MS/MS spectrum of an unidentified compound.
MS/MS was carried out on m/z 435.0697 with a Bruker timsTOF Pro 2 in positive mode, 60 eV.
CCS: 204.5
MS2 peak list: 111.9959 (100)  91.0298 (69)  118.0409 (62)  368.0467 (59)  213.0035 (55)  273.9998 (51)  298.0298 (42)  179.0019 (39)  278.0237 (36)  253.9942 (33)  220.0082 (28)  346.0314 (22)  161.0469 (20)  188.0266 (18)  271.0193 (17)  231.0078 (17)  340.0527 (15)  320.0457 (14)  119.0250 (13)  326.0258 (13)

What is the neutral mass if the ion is [M+H]+? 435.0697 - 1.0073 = 434.0624 Da.
Taking C17H10ClF3N8O from the 341 candidates at 10 ppm (+1.4 ppm error, RDBE 15).
Annotated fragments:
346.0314 C15H7ClF2N5O+, loss of C2H4FN3
326.0258 C15H6ClFN5O+, loss of C2H5F2N3
273.9998 C10H4ClF3N3O+, loss of C7H7N5
271.0193 C10H6ClF2N4O+, loss of C7H5FN4
253.9942 C10H3ClF2N3O+, loss of C7H8FN5
Proposed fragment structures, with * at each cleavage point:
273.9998 *C(=O)c1cnn(-c2ncccc2Cl)c1C(F)(F)F
Output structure c1ccc(Cl)c(-n2ncc(C(=O)Nc3ccc(-n4cncn4)nc3)c2C(F)(F)F)n1, formula C17H10ClF3N8O.
